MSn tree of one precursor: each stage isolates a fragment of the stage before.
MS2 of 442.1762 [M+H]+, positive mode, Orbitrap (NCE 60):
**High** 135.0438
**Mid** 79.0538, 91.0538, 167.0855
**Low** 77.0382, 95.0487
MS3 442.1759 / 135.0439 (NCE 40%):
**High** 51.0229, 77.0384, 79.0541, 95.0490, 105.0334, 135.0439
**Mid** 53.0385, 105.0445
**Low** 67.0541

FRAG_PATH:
C26H24N3O4+, minus C18H17N3O2 gives C8H7O2+
1. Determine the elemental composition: C26H23N3O4
2. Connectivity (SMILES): O=C(NCc1ccc2c(c1)OCO2)c1cn(Cc2ccccc2)nc1OCc1ccccc1
